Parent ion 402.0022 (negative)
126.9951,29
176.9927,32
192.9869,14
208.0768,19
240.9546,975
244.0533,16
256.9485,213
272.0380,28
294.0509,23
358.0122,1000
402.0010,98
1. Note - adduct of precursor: [M-H]-
2. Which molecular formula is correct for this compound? C16H12ClF2NO5S
3. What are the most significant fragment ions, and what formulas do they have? 358.0122 C15H11ClF2NO3S-; 240.9546 C7H4ClF2O3S-; 176.9927 C7H4ClF2O-
4. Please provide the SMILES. O=C(O)c1cccc2c1N(S(=O)(=O)c1ccc(OC(F)F)c(Cl)c1)CC2
5. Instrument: Bruker timsTOF Pro 2
6. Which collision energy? 20 eV
7. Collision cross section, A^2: 183.9
